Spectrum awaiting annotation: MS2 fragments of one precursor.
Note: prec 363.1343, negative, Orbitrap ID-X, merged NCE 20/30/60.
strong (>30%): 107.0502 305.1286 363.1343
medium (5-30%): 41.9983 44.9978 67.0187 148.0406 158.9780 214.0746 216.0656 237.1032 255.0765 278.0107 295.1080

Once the [M-H]- adduct is accounted for, M = 363.1343 + 1.0073 = 364.1416 Da.
Searched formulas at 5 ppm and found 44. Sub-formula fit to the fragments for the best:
C13H24N4O6S -0.2 ppm, 94%
C16H21ClN6O2 +0.3 ppm, 94%
C15H21N6O3P +0.8 ppm, 94%
C21H20N2O4 -2.0 ppm, 94%
Equal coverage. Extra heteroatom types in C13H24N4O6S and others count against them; C21H20N2O4 stands (-2.0 ppm, RDBE 13).
Fragments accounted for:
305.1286 C19H17N2O2-, loss of C2H2O2
295.1080 C17H15N2O3-, loss of C4H4O
255.0765 C14H11N2O3-, loss of C7H8O
237.1032 C15H13N2O-, loss of C6H6O3
107.0502 C7H7O-, loss of C14H12N2O3
Q: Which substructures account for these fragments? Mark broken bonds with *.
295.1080 *C(=O)Nc1ccc(NC(=O)COc2ccc(C)cc2)cc1C
255.0765 *CC(=O)Nc1ccc(NC(=O)c2ccco2)c(C)c1
107.0502 *Oc1ccc(C)cc1
Assigned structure Cc1ccc(OCC(=O)Nc2ccc(NC(=O)c3ccco3)c(C)c2)cc1; molecular formula C21H20N2O4.
